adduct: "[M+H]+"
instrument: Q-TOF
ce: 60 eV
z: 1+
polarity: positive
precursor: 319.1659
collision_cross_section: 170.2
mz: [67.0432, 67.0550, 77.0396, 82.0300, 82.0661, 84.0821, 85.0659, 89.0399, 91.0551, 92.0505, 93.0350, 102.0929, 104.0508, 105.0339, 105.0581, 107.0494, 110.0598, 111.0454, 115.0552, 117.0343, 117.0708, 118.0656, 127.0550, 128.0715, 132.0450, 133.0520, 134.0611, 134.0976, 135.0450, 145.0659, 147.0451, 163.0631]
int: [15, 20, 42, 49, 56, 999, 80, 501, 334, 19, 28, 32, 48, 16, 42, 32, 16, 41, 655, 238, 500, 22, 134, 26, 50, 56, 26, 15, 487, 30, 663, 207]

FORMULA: C17H22N2O4
SMILES: O=C(NCC1(c2ccc3c(c2)OCO3)CC1)N1CCCC(O)C1
